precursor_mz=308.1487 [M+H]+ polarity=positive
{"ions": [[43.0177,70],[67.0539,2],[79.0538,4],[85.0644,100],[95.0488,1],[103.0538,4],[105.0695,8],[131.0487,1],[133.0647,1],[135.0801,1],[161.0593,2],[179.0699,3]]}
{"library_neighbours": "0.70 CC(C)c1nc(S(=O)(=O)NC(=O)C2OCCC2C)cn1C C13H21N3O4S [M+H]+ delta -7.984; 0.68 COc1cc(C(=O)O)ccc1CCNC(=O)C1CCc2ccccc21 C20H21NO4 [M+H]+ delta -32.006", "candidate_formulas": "C14H23F2NO2S (-1.1 ppm), C16H21NO5 (-1.8 ppm), C9H18FN7O4 (+3.2 ppm); 11 CHNOPSFCl formulas within 5 ppm", "formula": "C16H21NO5", "smiles": "COc1cc(C(=O)O)ccc1CCNC(=O)C1(C)CCCO1", "instrument": "Orbitrap ID-X", "collision_energy": "NCE 60"}
